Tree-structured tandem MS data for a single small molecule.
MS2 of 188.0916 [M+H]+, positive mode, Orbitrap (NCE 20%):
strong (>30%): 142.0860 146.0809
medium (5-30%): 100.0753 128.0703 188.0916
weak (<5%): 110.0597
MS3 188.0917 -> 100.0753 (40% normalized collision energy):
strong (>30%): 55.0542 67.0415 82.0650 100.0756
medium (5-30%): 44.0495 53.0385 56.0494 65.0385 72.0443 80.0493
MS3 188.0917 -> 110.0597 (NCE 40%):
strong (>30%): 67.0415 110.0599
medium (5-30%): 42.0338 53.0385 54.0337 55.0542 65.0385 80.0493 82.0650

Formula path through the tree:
C8H14NO4+ -(C3H4O3)-> C5H10NO+
C8H14NO4+ -(C2H6O3)-> C6H8NO+
{"formula": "C8H13NO4", "smiles": "CC(=O)N1CCCC(O)(C(=O)O)C1"}
